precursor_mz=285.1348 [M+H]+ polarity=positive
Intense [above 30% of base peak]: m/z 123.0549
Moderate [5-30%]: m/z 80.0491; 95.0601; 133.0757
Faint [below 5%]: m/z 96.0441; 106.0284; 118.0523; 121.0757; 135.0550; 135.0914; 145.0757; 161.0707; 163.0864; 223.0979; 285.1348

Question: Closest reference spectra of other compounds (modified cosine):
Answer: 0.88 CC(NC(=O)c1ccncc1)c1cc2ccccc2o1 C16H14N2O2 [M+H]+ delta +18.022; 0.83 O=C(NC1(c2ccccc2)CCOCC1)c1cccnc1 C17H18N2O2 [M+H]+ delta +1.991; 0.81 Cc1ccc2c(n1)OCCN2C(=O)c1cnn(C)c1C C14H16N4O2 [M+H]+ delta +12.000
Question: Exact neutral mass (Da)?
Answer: 284.1273
Question: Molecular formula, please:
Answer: C15H16N4O2
Question: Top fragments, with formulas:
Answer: 133.0757 C8H9N2+, 123.0549 C6H7N2O+, 106.0284 C6H4NO+, 95.0601 C5H7N2+, 80.0491 C5H6N+
Question: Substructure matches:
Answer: amide, pyridine, pyrimidine
Question: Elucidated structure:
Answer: O=C(NC1(c2ncccn2)CCOCC1)c1ccncc1
Question: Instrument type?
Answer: Orbitrap ID-X
Question: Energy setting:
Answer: NCE 45%
